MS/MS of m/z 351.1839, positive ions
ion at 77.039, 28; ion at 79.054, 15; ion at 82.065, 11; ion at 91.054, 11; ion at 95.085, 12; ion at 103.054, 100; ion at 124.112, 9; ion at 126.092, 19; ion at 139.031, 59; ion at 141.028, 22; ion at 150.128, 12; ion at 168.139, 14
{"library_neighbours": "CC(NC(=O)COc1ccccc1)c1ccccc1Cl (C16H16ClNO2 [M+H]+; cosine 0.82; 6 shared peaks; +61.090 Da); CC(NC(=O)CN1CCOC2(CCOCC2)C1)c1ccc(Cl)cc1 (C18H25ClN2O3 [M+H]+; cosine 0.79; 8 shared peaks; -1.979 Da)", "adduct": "[M+H]+", "candidate_formulas": "C19H27ClN2O2 (+1.5 ppm), C15H25F3N4S (+4.1 ppm), C11H24FN8O2P (+6.4 ppm); 43 CHNOPSFCl formulas within 10 ppm", "formula": "C19H27ClN2O2", "diagnostic_ions": "91.054 = benzyl/tropylium, 77.039 = phenyl", "rdbe": "7", "smiles": "C=CCC1(O)CCN(C(C)C(=O)NC(C)c2ccc(Cl)cc2)CC1", "instrument": "Bruker timsTOF Pro 2", "collision_energy": "60 eV", "ccs": "191.1"}
